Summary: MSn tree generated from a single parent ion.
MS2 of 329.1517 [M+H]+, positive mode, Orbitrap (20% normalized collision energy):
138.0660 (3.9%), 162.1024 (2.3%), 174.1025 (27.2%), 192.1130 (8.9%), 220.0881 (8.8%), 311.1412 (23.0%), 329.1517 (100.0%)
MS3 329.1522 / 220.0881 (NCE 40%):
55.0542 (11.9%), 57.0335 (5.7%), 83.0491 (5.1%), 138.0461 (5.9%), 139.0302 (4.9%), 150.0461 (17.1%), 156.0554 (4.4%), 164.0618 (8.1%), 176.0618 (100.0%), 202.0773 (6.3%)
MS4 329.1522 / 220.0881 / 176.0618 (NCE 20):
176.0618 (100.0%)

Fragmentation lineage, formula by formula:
C16H18FN6O+, minus C5H7N3 gives C11H11FN3O+, minus C2H4O gives C9H7FN3+
FORMULA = C16H17FN6O
SMILES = N#Cc1cnc(NCC2CCC(c3nc(C4CC4)n[nH]3)O2)c(F)c1
NAME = 6-({[(2R,5S)-5-(3-cyclopropyl-1H-1,2,4-triazol-5-yl)oxolan-2-yl]methyl}amino)-5-fluoropyridine-3-carbonitrile
